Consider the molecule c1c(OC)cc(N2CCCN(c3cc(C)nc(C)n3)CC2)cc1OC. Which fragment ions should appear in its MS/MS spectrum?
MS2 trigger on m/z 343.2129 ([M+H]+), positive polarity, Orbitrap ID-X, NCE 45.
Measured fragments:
# Big peaks [30-100%]
164.1179 [C9H14N3+]	150.1021 [C8H12N3+]	136.0865 [C7H10N3+]	194.1172 [C11H16NO2+]	258.1157
# Mid-size peaks [5-30%]
109.0756 [C6H9N2+]	166.0860 [C9H12NO2+]	343.2123 [C19H27N4O2+]	192.1016 [C11H14NO2+]	111.0913	112.0991	152.1179 [C8H14N3+]
